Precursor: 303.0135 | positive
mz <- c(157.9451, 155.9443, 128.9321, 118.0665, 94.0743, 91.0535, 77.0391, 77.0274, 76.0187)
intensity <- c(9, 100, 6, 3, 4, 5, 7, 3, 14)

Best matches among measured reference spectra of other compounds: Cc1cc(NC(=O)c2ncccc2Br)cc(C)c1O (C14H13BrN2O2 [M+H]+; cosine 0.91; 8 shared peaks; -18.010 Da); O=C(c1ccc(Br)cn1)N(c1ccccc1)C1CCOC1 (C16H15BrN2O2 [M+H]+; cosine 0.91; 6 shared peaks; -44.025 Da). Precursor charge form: [M+H-H2O]+. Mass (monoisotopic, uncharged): 320.0160. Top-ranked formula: C14H13BrN2O2. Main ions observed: 155.9443 C5H3BrN+; 77.0391 C6H5+; 76.0187 C5H2N+. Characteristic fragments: 91.0535 = benzyl/tropylium, 77.0391 = phenyl. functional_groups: amide; alcohol; benzene ring; pyridine; aryl bromide. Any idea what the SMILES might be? O=C(NCc1ccccc1CO)c1ncccc1Br. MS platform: Bruker timsTOF Pro 2. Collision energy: 60 eV. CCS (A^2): 159.8.
